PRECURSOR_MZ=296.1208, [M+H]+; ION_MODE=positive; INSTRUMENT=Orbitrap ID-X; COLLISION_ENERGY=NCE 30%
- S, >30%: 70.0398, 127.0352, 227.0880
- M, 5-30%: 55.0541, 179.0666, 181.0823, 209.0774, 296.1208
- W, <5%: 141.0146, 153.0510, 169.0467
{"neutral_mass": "295.1132", "candidate_formulas": "C15H19FNO2P (-0.7 ppm), C14H15F2N3O2 (+1.0 ppm), C11H19ClF5N (+3.1 ppm); 16 CHNOPSFCl formulas within 5 ppm", "formula": "C14H15F2N3O2", "fragments": "227.0880 C12H13F2O2+; 127.0352 C7H5F2+; 70.0398 C2H4N3+", "smiles": "Fc1cc(F)ccc1C1(Cn2cncn2)CC(CO)CO1"}
